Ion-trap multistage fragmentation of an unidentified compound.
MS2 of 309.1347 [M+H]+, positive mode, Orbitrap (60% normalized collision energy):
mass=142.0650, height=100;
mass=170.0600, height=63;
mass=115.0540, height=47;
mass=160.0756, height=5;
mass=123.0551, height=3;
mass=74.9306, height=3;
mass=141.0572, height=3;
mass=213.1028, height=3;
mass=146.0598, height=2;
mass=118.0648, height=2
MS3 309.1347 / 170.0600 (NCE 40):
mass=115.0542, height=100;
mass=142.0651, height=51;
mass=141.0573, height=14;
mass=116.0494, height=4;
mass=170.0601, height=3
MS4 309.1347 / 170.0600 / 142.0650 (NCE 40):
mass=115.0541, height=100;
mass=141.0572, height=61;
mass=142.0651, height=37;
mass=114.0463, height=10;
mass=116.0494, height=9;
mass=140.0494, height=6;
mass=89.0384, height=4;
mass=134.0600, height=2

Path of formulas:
C17H17N4O2+, minus C6H9N3O gives C11H8NO+, minus CO gives C10H8N+
1. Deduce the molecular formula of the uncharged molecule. C17H16N4O2
2. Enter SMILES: c1cc(C(=O)NCCn2ncccc2=O)ccc1-n1cccc1
